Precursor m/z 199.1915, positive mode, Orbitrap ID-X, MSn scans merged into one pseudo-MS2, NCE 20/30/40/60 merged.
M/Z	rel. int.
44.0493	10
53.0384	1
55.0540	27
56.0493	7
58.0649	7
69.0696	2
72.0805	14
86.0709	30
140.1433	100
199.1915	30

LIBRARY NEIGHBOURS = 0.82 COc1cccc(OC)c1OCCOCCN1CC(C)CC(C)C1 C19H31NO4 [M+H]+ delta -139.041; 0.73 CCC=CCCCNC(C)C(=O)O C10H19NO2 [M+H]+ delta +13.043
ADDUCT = [M+H]+
CANDIDATE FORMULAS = C10H22N4 (-1.1 ppm)
FORMULA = C10H22N4
FRAGMENTS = 140.1433 C9H18N+, 86.0709 C3H8N3+, 55.0540 C4H7+
CLASS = Organic nitrogen compounds > Organonitrogen compounds > Guanidines
NAME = guanethidine sulfate
SMILES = NC(N)=NCCN1CCCCCCC1
